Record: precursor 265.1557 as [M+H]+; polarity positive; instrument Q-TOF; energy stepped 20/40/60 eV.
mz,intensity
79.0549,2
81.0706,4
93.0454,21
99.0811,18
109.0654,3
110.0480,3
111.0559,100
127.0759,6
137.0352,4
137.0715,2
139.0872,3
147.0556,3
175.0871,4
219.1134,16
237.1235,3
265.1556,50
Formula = C14H20N2O3
Smiles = CCOc1ncccc1NC(=O)C1CCCOC1C
